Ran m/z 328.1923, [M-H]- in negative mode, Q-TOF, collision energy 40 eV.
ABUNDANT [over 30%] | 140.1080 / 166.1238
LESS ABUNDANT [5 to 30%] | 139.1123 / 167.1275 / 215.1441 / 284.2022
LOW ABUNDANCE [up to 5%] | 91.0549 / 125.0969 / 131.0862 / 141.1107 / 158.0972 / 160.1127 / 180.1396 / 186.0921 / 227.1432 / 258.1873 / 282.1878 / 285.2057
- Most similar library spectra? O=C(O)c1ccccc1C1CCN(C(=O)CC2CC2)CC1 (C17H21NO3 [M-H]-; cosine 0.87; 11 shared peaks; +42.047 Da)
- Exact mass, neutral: 329.1991
- Top-ranked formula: C20H27NO3
- Write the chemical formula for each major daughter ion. 284.2022 C19H26NO-, 166.1238 C10H16NO-, 140.1080 C8H14NO-, 139.1123 C9H15O-, 131.0862 C10H11-
- Notes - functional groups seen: carboxylic acid, amide, benzene ring, piperidine
- Structure, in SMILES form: CC1CCCC(C(=O)N2CCC(c3ccccc3C(=O)O)CC2)C1
- Title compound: 2-[1-(3-methylcyclohexanecarbonyl)piperidin-4-yl]benzoic acid
